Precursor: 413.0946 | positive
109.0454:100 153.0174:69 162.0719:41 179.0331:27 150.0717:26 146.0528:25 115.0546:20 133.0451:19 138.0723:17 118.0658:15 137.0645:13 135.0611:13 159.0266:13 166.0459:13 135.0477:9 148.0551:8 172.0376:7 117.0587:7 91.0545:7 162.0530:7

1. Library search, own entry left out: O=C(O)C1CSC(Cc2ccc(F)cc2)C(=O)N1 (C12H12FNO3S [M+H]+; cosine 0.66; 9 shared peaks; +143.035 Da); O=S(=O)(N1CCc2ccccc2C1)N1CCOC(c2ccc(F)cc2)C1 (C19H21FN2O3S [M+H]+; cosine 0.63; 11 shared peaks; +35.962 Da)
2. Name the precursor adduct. [M+H]+
3. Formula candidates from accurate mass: C19H16F4N2O2S (+1.1 ppm), C13H13FN8O7 (-4.4 ppm), C10H15F6N6O3P (+6.3 ppm); 253 CHNOPSFCl formulas within 10 ppm
4. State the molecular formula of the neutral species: C19H16F4N2O2S
5. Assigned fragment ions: 166.0459 C9H6F2N+, 159.0266 C10H7S+, 153.0174 C8H6FS+, 150.0717 C9H9FN+, 148.0551 C9H7FN+, 133.0451 C9H6F+, 115.0546 C9H7+, 91.0545 C7H7+
6. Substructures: amide, lactam, thioether, benzene ring, trifluoromethyl, aryl fluoride
7. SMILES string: O=C1NC(C(=O)Nc2cccc(C(F)(F)F)c2)CSC1Cc1ccccc1F
8. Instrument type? Bruker timsTOF Pro 2
9. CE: 60 eV
10. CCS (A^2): 195.6
